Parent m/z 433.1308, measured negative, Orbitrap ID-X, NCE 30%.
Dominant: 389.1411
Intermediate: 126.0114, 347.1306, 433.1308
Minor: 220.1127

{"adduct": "[M-H]-", "neutral_mass": "434.1397", "precursor_ion": "C25H22ClN2O3-", "fragments": "389.1411 C24H22ClN2O-, 347.1306 C22H20ClN2-, 126.0114 C6H5ClN-", "neutral_losses": "CO2 (carbon dioxide) to 389.1411", "formula": "C25H23ClN2O3", "rdbe": "15", "class": "Organoheterocyclic compounds > Quinolines and derivatives > Phenylquinolines", "groups": "carboxylic acid; amide; aniline nitrogen; benzene ring; aryl chloride", "smiles": "OC(=O)c1ccc(-c2ccc3c(c2)C(Nc2ccc(Cl)cc2)CC(C)N3C(C)=O)cc1"}
